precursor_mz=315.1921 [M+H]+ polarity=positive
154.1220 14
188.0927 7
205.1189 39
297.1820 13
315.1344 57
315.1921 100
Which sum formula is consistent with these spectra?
C16H22N6O
Which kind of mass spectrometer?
Orbitrap ID-X
Collision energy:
NCE 20%
